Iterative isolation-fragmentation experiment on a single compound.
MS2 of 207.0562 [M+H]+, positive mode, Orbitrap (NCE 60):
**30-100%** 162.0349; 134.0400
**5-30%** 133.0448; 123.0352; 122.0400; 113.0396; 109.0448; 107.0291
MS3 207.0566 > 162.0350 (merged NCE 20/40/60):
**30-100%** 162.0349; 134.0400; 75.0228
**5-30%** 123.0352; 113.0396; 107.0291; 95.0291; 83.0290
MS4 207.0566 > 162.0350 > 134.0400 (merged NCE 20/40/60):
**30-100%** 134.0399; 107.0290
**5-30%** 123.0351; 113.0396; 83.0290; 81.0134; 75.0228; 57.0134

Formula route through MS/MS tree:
C10H8FN2O2+ -(CH3NO)-> C9H5FNO+ -(CO)-> C8H5FN+
Formula: C10H7FN2O2. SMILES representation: O=C(O)c1cn[nH]c1-c1ccc(F)cc1.
